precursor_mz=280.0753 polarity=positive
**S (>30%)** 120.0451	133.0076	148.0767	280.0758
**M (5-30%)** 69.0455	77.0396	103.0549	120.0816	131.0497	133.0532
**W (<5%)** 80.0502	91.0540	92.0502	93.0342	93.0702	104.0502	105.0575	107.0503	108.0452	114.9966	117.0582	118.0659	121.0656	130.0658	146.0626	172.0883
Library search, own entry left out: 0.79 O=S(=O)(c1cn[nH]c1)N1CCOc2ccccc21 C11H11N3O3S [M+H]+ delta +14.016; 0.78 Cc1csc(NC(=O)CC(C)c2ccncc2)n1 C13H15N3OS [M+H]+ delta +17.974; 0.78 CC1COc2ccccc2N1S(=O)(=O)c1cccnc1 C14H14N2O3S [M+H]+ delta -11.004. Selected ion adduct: [M+H]+. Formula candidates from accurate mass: C12H10F5NO (-0.8 ppm), C12H13N3O3S (+0.9 ppm), C9H15Cl2N5O (+9.5 ppm); 40 CHNOPSFCl formulas within 10 ppm. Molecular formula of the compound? C12H13N3O3S. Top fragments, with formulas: 148.0767 C9H10NO+; 133.0076 C3H5N2O2S+; 120.0451 C7H6NO+. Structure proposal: CC1CN(S(=O)(=O)c2cn[nH]c2)c2ccccc2O1. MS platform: Bruker timsTOF Pro 2. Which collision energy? 20/40/60 eV combined. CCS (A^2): 164.3.
